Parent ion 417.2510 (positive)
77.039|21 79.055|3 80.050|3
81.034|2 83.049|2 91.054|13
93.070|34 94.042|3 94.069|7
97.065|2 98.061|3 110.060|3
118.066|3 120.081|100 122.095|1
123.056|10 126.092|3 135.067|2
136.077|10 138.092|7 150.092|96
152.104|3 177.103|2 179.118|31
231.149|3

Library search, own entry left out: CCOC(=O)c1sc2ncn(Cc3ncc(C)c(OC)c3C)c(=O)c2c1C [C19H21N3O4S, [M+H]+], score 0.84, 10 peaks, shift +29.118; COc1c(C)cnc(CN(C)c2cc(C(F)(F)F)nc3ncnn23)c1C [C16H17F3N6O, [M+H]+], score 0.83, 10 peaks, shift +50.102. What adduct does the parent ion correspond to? [M+H]+. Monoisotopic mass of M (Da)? 416.2424. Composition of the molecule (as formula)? C22H32N4O4. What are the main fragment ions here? 179.118 C10H15N2O+, 150.092 C9H12NO+, 123.056 C6H7N2O+, 120.081 C8H10N+, 91.054 C7H7+. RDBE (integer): 9. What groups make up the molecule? methoxy, tertiary amine, pyridine, piperidine. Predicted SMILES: COc1c(C)cnc(CN2CCC(OC)(c3nc(C4CCOCC4)no3)CC2)c1C. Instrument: Bruker timsTOF Pro 2. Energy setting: 60 eV. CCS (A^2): 213.4.
